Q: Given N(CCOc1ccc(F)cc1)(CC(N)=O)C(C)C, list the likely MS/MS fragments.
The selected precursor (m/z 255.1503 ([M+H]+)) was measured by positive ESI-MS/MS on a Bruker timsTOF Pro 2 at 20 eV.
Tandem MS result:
[101.0710, 5%] [143.1180, 3%] [168.0824, 100%] [210.1293, 70%] [213.1041, 26%] [255.1507, 32%]
Collision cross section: 159.0
